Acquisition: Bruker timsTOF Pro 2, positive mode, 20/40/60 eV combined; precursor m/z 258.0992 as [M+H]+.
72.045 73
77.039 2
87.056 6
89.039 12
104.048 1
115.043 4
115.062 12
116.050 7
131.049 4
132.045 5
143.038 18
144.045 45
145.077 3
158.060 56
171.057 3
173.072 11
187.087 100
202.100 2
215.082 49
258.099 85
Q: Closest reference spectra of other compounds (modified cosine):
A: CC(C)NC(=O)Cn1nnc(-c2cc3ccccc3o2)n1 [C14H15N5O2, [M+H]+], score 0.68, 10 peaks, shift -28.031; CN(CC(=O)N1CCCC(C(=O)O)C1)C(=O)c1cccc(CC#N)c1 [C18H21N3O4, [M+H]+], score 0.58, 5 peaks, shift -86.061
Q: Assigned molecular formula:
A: C12H11N5O2
Q: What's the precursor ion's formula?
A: C12H12N5O2+
Q: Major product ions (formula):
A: 89.039 C7H5+; 72.045 C3H6NO+
Q: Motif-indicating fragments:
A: 77.039 = phenyl
Q: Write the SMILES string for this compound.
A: CNC(=O)Cn1nnc(-c2cc3ccccc3o2)n1
